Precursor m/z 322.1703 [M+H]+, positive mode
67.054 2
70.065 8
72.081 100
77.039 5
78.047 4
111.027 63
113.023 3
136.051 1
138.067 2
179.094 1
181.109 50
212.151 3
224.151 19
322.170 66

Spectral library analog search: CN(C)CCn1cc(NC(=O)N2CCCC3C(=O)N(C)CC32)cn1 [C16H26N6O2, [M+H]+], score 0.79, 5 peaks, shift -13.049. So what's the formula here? C15H23N5OS. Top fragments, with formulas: 181.109 C8H13N4O+; 111.027 C6H7S+; 72.081 C4H10N+. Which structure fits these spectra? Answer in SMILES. Cc1ccc(CN(C)C(=O)Nc2cnn(CCN(C)C)c2)s1. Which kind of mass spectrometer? Bruker timsTOF Pro 2. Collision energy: 20/40/60 eV combined. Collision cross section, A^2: 182.5.
